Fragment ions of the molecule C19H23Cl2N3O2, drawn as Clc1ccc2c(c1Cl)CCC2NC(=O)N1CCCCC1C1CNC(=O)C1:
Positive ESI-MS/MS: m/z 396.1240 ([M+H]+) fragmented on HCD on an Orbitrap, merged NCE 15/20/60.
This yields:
212.139 = 100
195.113 = 64
169.134 = 54
150.091 = 25
152.107 = 21
112.076 = 21
150.023 = 20
184.992 = 17
84.081 = 17
149.015 = 8
124.112 = 6
67.054 = 4
115.054 = 3
70.065 = 2
